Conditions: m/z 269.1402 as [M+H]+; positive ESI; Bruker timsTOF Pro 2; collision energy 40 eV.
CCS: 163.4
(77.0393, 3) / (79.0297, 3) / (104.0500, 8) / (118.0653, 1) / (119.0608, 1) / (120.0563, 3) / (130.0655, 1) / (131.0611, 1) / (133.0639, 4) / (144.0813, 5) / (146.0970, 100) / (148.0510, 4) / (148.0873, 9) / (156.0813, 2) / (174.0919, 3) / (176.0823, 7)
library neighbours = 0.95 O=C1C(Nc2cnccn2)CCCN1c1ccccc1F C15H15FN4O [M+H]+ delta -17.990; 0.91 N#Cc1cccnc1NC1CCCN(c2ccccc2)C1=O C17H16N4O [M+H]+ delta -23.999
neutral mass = 268.1324
formula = C15H16N4O
fragments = 176.0823 C9H10N3O+, 148.0873 C8H10N3+, 148.0510 C7H6N3O+, 146.0970 C10H12N+, 144.0813 C10H10N+, 133.0639 C9H9O+, 104.0500 C7H6N+, 79.0297 C4H3N2+
diagnostic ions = 77.0393 = phenyl
groups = lactam, benzene ring
smiles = O=C1C(Nc2cnccn2)CCCN1c1ccccc1
